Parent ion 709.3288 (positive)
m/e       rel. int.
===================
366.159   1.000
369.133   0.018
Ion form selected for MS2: [2M+Na]+. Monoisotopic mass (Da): 343.1696. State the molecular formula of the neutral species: C19H22FN3O2. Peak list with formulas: 366.159 C19H22FN3NaO2+. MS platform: Bruker timsTOF Pro 2. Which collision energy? 40 eV. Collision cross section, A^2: 260.6.
